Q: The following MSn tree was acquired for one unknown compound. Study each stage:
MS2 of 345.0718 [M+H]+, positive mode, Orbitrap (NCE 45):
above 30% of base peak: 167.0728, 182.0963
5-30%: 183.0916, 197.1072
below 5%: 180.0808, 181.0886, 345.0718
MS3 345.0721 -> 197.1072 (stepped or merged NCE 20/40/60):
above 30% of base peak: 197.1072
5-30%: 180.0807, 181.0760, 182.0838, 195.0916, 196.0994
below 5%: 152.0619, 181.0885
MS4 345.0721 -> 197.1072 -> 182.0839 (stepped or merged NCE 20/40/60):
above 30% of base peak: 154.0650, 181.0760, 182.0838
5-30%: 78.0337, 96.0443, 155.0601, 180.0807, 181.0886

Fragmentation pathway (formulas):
C17H17N2O2S2+ -(C4H4O2S2)-> C13H13N2+ -(CH3)-> C12H10N2+
1. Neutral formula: C17H16N2O2S2
2. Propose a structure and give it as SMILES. Cc1cccc(-c2ncccc2CNS(=O)(=O)c2cccs2)c1
3. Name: N-{[2-(3-METHYLPHENYL)PYRIDIN-3-YL]METHYL}THIOPHENE-2-SULFONAMIDE
